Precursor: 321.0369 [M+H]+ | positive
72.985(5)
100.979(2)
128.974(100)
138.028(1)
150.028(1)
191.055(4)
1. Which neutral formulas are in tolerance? C14H10ClFN4S (-0.8 ppm), C11H8ClF3N4O2 (+2.6 ppm), C14H9FN2O4S (+9.1 ppm); 95 CHNOPSFCl formulas within 10 ppm
2. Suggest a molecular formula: C11H8ClF3N4O2
3. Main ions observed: 191.055 C6H6F3N4+; 128.974 C5H2ClO2+; 72.985 C3H2Cl+
4. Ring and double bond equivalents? 8
5. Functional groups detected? amide, furan, trifluoromethyl, aryl chloride
6. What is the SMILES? O=C(c1ccc(Cl)o1)N1CCn2c(nnc2C(F)(F)F)C1
7. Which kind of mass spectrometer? Bruker timsTOF Pro 2
8. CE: 40 eV
9. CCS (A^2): 165.3
